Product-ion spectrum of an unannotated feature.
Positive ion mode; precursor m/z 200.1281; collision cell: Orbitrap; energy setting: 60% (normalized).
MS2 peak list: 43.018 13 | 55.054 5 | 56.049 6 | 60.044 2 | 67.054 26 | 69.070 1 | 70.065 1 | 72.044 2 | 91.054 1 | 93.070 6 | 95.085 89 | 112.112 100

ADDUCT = [M+H]+
PRECURSOR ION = C10H18NO3+
FRAGMENTS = 112.112 C7H14N+; 95.085 C7H11+; 67.054 C5H7+
FORMULA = C10H17NO3
SMILES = C(C)(=O)NC1(C(=O)O)CCC(C)CC1
NAME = 1-acetamido-4-methylcyclohexane-1-carboxylic acid
